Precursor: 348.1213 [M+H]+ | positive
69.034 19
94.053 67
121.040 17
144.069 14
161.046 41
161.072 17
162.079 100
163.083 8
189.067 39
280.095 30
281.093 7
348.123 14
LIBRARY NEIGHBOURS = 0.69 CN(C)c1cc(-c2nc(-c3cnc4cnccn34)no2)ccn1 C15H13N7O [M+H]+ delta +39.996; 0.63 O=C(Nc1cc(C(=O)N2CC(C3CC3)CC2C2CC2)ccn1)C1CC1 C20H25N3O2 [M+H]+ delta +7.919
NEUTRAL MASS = 347.1131
CANDIDATE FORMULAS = C19H16F3NO2 (+2.0 ppm), C17H13N7O2 (+2.7 ppm), C16H23ClFNO2S (+5.2 ppm), C14H19F2N3O3S (+7.2 ppm); 77 CHNOPSFCl formulas within 10 ppm
FORMULA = C17H13N7O2
SMILES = O=C(Nc1cc(-c2nc(-c3cnc4cnccn34)no2)ccn1)C1CC1
INSTRUMENT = Bruker timsTOF Pro 2
COLLISION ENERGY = 40 eV
CCS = 191.4
